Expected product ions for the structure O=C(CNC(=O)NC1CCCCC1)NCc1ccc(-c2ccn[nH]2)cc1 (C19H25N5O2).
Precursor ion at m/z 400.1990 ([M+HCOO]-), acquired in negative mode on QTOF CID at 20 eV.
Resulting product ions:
ProductMz    I(rel)       Ion
 229.1099        94 C12H13N4O-
 255.0889        21 C13H11N4O2-
 354.1934       100 C19H24N5O2-
 400.1998         2
